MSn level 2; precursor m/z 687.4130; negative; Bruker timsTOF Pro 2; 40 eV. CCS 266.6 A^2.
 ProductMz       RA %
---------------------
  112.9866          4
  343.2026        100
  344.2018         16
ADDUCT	[2M-H]-
NEUTRAL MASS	344.2100
FORMULA	C20H28N2O3
FRAGMENTS	343.2026 C20H27N2O3-
